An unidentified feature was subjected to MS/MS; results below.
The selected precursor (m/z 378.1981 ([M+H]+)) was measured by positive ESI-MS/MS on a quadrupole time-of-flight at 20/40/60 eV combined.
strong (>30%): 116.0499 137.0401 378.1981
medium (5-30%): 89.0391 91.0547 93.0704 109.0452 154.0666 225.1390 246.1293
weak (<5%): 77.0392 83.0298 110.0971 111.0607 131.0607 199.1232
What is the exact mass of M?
377.1903
Formula, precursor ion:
C23H25FN3O+
Annotate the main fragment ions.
246.1293 C15H17FNO+, 225.1390 C15H17N2+, 154.0666 C8H9FNO+, 137.0401 C8H6FO+, 116.0499 C8H6N+, 109.0452 C7H6F+, 93.0704 C7H9+, 89.0391 C7H5+
Q: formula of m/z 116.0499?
C8H6N+
Single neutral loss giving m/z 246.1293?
C8H8N2
Any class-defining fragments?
109.0452 = fluorobenzyl; 91.0547 = benzyl/tropylium
Formula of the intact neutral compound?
C23H24FN3O
Total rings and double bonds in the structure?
13
Which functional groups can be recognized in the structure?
amide, tertiary amine, nitrile, benzene ring, piperidine, pyrrolidine, aryl fluoride
Which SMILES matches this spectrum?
Cc1cc(F)ccc1C(=O)NC1CC2CCC(C1)N2Cc1ccc(C#N)cc1
Name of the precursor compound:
N-{8-[(4-cyanophenyl)methyl]-8-azabicyclo[3.2.1]octan-3-yl}-4-fluoro-2-methylbenzamide
